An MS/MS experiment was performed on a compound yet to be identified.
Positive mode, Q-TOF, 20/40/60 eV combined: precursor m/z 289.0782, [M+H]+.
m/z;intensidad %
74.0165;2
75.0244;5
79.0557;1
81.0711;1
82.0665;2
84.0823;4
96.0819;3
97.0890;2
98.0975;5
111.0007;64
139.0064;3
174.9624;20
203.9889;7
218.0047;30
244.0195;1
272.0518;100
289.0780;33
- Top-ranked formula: C12H17ClN2O2S
- Connectivity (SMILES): NCC1CCCCN1S(=O)(=O)c1cccc(Cl)c1
